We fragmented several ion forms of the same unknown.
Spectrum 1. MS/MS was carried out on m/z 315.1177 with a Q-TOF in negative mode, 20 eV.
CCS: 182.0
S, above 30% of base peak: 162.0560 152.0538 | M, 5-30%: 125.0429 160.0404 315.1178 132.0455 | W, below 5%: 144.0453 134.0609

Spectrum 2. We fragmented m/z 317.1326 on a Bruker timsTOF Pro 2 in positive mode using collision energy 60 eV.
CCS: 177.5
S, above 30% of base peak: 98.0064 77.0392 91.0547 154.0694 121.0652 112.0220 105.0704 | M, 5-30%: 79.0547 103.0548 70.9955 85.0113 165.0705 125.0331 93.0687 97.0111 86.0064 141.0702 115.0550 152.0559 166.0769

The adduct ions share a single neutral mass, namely 316.1250 from 315.1177 as [M-H]-; 316.1253 from 317.1326 as [M+H]+.
Which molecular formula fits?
C17H20N2O2S
Which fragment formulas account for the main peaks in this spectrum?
from the [M-H]- precursor, 162.0560 C9H8NO2-; 152.0538 C8H10NS-; 144.0453 C9H6NO-; 134.0609 C8H8NO-; 132.0455 C8H6NO-
Annotated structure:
O=C(NCc1cccc(CO)c1)c1scnc1C1CCCC1
